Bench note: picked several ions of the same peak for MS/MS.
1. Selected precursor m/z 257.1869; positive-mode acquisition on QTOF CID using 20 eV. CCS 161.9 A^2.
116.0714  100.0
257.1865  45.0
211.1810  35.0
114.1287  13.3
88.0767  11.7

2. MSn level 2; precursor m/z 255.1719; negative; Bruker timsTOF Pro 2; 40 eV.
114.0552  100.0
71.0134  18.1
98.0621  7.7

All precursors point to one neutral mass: 256.1796 from 257.1869 as [M+H]+, 256.1792 from 255.1719 as [M-H]-.
Formula: C13H24N2O3
Fragments: from the [M-H]- precursor, 114.0552 C5H8NO2-, 98.0621 C5H8NO-, 71.0134 C3H3O2-
Smiles: CCC1CCCCN1C(=O)CN(C)C(C)C(=O)O
Name: 2-{[2-(2-ethylpiperidin-1-yl)-2-oxoethyl](methyl)amino}propanoic acid
